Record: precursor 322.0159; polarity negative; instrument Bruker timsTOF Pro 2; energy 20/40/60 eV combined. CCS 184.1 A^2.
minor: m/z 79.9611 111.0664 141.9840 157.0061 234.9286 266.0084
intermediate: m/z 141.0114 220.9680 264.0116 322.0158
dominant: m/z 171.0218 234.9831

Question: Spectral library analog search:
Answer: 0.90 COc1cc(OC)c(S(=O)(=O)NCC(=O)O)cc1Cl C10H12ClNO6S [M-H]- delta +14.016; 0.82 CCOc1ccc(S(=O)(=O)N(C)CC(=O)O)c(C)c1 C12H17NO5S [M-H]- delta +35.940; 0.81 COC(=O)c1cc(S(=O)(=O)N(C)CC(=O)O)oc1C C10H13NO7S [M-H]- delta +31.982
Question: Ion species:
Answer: [M-H]-
Question: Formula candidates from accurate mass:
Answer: C11H14ClNO6S (+0.4 ppm), C8H11FN5O4PS (-6.7 ppm), C10H15ClN3O3PS (-8.8 ppm); 87 CHNOPSFCl formulas within 10 ppm
Question: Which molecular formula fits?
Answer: C11H14ClNO6S
Question: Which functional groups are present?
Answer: carboxylic acid; methoxy; sulfonamide; benzene ring; aryl chloride
Question: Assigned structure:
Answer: COc1cc(OC)c(S(=O)(=O)N(C)CC(=O)O)cc1Cl
